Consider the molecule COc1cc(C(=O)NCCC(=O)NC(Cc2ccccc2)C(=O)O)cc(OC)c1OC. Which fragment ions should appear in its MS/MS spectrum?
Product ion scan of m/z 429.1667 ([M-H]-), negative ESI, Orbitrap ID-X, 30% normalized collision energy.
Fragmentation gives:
m/e | Rel. Int. | Ion
41.9979 | 0.111 | CNO-
58.0291 | 0.095 | C2H4NO-
70.0291 | 0.055 | C3H4NO-
82.0290 | 0.022 | C4H4NO-
91.0545 | 0.025 | C7H7-
147.0439 | 0.170 | C9H7O2-
164.0703 | 1.000 | C9H10NO2-
174.0910 | 0.215 | C11H12NO-
196.0600 | 0.048 | C9H10NO4-
200.0701 | 0.024 | C12H10NO2-
210.0755 | 0.829 | C10H12NO4-
218.0805 | 0.446 | C12H12NO3-
263.1019 | 0.026 | C13H15N2O4-
281.1123 | 0.257 | C13H17N2O5-
429.1642 | 0.079 | C22H25N2O7-
